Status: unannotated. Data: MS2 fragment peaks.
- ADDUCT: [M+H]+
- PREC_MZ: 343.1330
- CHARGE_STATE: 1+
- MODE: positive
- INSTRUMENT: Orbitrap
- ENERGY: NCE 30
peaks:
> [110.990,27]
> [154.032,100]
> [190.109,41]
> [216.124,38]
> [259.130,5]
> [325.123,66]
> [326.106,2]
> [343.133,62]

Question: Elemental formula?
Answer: C16H18N6OS
Question: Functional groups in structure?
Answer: amide; thiophene; pyrazole
Question: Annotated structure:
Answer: Cc1cc(C)n(-c2ccc(NCCNC(=O)c3cccs3)nn2)n1
